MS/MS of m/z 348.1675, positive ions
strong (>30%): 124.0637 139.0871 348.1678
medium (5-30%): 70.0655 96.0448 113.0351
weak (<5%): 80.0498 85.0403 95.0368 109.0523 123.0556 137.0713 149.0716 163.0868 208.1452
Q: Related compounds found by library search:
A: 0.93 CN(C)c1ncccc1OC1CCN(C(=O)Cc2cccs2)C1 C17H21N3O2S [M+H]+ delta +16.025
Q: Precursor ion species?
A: [M+H]+
Q: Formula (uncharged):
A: C16H21N5O4
Q: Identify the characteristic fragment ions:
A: 70.0655 = pyrrolinium (proline/pyrrolidine immonium)
Q: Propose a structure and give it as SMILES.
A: CN(C)c1ncccc1OC1CCN(C(=O)CN2CC(=O)NC2=O)C1
Q: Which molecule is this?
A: 1-[2-(3-{[2-(dimethylamino)pyridin-3-yl]oxy}pyrrolidin-1-yl)-2-oxoethyl]imidazolidine-2,4-dione
Q: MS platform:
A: Bruker timsTOF Pro 2
Q: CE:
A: 20/40/60 eV combined
Q: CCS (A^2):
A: 174.3
